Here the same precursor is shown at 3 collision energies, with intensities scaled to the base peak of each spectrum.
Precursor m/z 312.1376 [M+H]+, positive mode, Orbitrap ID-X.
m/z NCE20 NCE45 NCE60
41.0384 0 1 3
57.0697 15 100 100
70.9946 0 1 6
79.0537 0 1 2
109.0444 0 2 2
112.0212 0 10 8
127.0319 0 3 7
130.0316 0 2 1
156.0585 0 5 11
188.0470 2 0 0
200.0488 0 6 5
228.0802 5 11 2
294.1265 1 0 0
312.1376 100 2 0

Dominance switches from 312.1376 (C14H22N3O3S+) to 57.0697 (C4H9+) across the collision energy range.
fragments: 228.0802 C9H14N3O2S+; 156.0585 C6H10N3S+; 57.0697 C4H9+
formula: C14H21N3O3S
smiles: CCOC(=O)N1CCc2nc(NC(=O)C(C)(C)C)sc2C1
